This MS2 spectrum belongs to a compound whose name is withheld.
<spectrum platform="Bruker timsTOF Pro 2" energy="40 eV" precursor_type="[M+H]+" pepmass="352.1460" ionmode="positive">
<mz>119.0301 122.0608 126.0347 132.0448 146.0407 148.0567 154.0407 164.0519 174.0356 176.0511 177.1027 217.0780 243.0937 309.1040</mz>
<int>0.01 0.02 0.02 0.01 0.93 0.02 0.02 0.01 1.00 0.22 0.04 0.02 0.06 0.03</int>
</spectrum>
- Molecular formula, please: C20H18FN3O2
- 2D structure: O=C(c1cnc2ccc(F)cc2c1)N1CCN(c2ccccc2O)CC1
